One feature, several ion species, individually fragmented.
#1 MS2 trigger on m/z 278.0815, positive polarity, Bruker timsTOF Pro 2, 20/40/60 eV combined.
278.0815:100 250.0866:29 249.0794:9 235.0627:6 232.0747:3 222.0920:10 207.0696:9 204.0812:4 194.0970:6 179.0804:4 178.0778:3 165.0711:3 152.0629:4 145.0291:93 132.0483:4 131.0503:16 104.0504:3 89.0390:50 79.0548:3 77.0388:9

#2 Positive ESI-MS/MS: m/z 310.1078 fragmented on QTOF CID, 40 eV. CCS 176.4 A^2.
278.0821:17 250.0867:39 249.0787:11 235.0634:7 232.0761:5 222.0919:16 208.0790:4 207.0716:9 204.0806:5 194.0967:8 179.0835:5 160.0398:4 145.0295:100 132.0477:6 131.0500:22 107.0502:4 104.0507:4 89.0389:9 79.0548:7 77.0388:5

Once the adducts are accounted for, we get 309.1004 from 278.0815 as [M+H-CH3OH]+; 309.1005 from 310.1078 as [M+H]+.
- What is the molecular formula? C18H15NO4
- Which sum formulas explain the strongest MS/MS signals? from the [M+H-CH3OH]+ precursor, 250.0866 C16H12NO2+; 222.0920 C15H12NO+; 145.0291 C9H5O2+; 131.0503 C9H7O+; 89.0390 C7H5+
- Which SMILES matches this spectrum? C(=O)(OC)c1ccc(C)c(NC(=O)c2cc3ccccc3o2)c1
